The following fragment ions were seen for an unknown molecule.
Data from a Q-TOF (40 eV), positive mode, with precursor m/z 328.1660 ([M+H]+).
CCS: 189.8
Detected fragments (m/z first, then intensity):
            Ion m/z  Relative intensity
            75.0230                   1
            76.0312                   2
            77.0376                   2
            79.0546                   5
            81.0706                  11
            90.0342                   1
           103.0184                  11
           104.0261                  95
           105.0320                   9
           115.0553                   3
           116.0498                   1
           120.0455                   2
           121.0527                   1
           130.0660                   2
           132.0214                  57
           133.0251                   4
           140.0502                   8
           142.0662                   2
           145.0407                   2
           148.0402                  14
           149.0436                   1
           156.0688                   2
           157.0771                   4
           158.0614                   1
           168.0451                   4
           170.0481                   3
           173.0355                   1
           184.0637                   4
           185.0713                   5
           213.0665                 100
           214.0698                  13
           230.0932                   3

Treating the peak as [M+H]+ leaves a neutral of 328.1660 - 1.0073 = 327.1587 Da.
Within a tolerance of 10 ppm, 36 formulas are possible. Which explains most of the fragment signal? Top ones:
C11H21N9OS -0.8 ppm, 89%
C18H21N3O3 +1.3 ppm, 95%
C11H18FN9O2 +6.0 ppm, 90%
Formula C18H21N3O3 matches the most product ion signal (+1.3 ppm, 10 rings plus double bonds).
Main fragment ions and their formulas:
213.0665 C12H9N2O2+, loss of C6H13NO
185.0713 C11H9N2O+, loss of C7H13NO2
168.0451 C11H6NO+, loss of C7H16N2O2
157.0771 C10H9N2+, loss of C8H13NO3
103.0184 C7H3O+, loss of C11H19N3O2
81.0706 C6H9+, loss of C12H13N3O3
79.0546 C6H7+, loss of C12H15N3O3
Possible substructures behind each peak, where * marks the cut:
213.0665 *C(=O)c1ccc(-c2nc(C3CC3)no2)cc1
185.0713 *c1ccc(-c2nc(C3CC3)no2)cc1
103.0184 *C(=O)c1ccc(*)cc1
81.0706 *CC1(C*)CCC1
Confirmed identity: 4-(3-cyclopropyl-1,2,4-oxadiazol-5-yl)-N-{[1-(hydroxymethyl)cyclobutyl]methyl}benzamide, C18H21N3O3, O=C(NCC1(CO)CCC1)c1ccc(-c2nc(C3CC3)no2)cc1
